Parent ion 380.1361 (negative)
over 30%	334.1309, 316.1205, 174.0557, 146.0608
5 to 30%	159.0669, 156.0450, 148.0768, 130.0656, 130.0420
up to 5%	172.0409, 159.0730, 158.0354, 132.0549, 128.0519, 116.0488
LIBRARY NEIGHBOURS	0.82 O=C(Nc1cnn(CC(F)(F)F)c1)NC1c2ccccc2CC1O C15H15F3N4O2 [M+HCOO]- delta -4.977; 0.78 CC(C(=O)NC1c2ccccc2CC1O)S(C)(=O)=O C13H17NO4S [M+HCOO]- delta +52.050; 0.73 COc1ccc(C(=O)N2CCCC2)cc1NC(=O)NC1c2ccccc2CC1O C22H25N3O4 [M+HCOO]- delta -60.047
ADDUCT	[M+HCOO]-
NEUTRAL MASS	335.1382
FORMULA	C18H17N5O2
NEUTRAL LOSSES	CH2O2 (formic acid from the adduct) to 334.1309
SMILES	O=C(Nc1cnn(-c2ccccn2)c1)NC1c2ccccc2CC1O
INSTRUMENT	Bruker timsTOF Pro 2
COLLISION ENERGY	stepped 20/40/60 eV
CCS	195.5
